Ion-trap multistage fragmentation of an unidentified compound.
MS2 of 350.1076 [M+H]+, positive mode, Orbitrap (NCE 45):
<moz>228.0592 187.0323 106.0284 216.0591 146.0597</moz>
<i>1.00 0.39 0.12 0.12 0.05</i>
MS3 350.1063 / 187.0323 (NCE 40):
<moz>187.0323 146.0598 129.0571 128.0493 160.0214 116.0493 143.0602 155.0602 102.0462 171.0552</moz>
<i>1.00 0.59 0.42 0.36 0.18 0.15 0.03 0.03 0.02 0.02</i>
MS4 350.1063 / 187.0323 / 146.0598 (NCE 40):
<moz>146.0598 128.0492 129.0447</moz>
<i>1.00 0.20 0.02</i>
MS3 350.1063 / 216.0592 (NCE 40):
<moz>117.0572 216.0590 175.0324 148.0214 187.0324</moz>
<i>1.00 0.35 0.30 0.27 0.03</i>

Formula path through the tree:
C18H16N5OS+, minus C7H6N2O gives C11H10N3S+
Molecular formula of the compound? C18H15N5OS. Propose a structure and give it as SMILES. c1ccccc1-c1nc2sc(C)nn2c1CNC(=O)c1cccnc1. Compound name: N-({2-METHYL-6-PHENYLIMIDAZO[2,1-B][1,3,4]THIADIAZOL-5-YL}METHYL)PYRIDINE-3-CARBOXAMIDE.
